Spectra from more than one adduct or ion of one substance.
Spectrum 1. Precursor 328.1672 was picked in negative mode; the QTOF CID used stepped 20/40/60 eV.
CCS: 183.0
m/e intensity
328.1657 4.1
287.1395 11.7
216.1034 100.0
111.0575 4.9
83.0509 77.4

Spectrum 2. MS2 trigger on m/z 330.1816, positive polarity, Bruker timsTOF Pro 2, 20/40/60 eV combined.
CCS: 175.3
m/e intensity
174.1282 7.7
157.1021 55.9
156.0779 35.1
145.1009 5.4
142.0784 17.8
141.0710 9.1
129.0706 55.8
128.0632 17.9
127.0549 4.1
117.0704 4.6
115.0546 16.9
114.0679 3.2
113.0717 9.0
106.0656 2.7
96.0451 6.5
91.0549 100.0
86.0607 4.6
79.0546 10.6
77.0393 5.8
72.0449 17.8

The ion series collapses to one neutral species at 329.1745 from 328.1672 as [M-H]-; 329.1743 from 330.1816 as [M+H]+.
- Which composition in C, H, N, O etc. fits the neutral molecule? C18H23N3O3
- Fragment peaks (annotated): from the [M+H]+ precursor, 157.1021 C12H13+, 156.0779 C6H10N3O2+, 129.0706 C10H9+, 128.0632 C10H8+, 91.0549 C7H7+
- Please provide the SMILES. Cc1noc(C)c1NC(=O)NC(c1ccccc1)C1(CO)CCC1
